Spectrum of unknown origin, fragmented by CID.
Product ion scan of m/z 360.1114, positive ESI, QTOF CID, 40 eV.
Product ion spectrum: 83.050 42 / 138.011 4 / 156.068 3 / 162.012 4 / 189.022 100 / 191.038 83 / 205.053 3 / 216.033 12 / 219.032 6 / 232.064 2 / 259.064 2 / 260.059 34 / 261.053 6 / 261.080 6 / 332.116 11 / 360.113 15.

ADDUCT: [M+H]+
FORMULA: C18H18ClN3O3
SMILES: O=C(c1ccnc(-c2ccc(Cl)cc2)n1)N1CCOC2(CCOC2)C1
